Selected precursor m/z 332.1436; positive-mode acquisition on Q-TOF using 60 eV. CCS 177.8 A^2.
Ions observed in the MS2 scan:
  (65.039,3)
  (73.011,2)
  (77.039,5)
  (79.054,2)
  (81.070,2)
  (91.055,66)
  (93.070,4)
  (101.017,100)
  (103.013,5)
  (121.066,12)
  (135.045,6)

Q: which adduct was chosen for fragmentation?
[M+H]+
Formula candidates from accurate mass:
C17H21N3O2S (+2.6 ppm), C22H18FNO (-2.8 ppm), C13H21N3O7 (-4.9 ppm), C22H21NS (-9.5 ppm); 55 CHNOPSFCl formulas within 10 ppm
Which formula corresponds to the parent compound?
C17H21N3O2S
Top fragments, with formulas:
121.066 C8H9O+; 101.017 C3H5N2S+; 91.055 C7H7+
Which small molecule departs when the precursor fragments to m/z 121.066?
C9H13N3OS
Key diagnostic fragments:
77.039 = phenyl
Write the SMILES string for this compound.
COc1ccccc1C1(CNC(=O)c2snnc2C)CCCC1
